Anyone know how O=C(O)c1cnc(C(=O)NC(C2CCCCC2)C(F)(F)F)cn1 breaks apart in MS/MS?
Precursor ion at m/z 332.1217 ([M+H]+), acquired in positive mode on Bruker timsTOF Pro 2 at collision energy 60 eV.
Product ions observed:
- 125.076 [100] = C8H10F+
- 123.062 [96]
- 123.041 [70] = C5H6F3+
- 79.054 [62]
- 105.070 [60]
- 103.035 [59] = C5H5F2+
- 97.046 [56]
- 83.030 [50]
- 98.022 [47] = C2H3F3N+
- 81.070 [45] = C6H9+
- 77.040 [41]
- 94.040 [36] = C4H4N3+
- 109.046 [28]
- 110.053 [27]
- 137.056 [19] = C6H8F3+
- 95.030 [17]
